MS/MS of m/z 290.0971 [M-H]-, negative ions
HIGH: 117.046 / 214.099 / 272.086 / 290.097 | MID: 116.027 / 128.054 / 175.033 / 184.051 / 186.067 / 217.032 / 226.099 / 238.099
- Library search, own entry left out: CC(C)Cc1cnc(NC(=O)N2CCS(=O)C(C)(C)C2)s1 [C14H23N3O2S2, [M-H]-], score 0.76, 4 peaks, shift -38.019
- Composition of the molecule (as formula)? C14H17N3O2S
- Precursor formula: C14H16N3O2S-
- Major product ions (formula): 272.086 C14H14N3OS-, 214.099 C12H12N3O-, 117.046 C7H5N2-
- Double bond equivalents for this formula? 8
- Assigned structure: CC1(C)CN(C(=O)c2n[nH]c3ccccc23)CCS1=O
- Which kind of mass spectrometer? Bruker timsTOF Pro 2
- Collision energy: 20/40/60 eV combined
- CCS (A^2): 167.5
